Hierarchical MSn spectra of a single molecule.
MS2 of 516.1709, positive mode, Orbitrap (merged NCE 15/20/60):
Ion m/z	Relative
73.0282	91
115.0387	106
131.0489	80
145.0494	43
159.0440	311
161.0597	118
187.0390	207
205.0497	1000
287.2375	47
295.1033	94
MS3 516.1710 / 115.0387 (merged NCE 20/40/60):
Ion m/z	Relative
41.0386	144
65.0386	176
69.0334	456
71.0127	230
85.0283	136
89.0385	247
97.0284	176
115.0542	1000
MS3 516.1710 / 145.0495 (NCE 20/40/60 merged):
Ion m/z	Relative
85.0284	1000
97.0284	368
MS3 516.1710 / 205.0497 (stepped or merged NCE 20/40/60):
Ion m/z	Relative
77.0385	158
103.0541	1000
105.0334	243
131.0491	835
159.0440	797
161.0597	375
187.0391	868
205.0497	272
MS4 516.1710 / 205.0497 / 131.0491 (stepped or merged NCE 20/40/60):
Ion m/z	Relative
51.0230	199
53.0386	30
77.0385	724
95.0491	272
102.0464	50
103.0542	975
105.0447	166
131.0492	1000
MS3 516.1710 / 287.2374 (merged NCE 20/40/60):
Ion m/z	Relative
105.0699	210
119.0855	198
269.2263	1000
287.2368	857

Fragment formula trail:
C22H30NO13+, minus C17H23NO10 gives C5H7O3+
C22H30NO13+, minus C16H21NO9 gives C6H9O4+
C22H30NO13+, minus C11H21NO9 gives C11H9O4+, minus C2H2O3 gives C9H7O+
1. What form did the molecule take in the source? [M+NH4]+
2. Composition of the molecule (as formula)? C22H26O13
3. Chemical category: Organic oxygen compounds > Organooxygen compounds > Carbohydrates and carbohydrate conjugates
4. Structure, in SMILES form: O=C(O)c1cc(OC2OC(COC3OCC(O)C(O)C3O)C(O)C(O)C2O)c2ccccc2c1O
